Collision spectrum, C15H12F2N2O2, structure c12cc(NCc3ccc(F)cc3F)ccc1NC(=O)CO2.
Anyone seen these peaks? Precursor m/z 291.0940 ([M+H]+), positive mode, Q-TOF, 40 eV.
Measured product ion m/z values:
Intense	127.0357 [C7H5F2+] 135.0555 [C7H7N2O+] 136.0636 [C7H8N2O+] 164.0584 [C8H8N2O2+]
Moderate	108.0683 [C6H8N2+] 123.0558 [C6H7N2O+]
Faint	94.0536 95.0374
Ion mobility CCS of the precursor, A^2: 167.0
